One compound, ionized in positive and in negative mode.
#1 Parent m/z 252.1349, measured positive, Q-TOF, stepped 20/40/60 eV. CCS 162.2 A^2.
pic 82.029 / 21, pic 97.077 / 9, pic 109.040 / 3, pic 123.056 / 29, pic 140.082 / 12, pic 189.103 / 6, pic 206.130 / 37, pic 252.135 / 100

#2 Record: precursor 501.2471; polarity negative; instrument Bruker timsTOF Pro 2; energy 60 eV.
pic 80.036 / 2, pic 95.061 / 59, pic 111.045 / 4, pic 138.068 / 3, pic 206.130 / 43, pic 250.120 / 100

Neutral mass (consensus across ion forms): 251.1276 from 252.1349 as [M+H]+, 251.1272 from 501.2471 as [2M-H]-
FORMULA: C12H17N3O3
FRAGMENTS: from the [M+H]+ precursor, 206.130 C11H16N3O+; 140.082 C6H10N3O+; 123.056 C6H7N2O+; 97.077 C5H9N2+; 82.029 C4H4NO+
SMILES: Cc1c(C(=O)NC2(C(=O)O)CCCC2)cnn1C
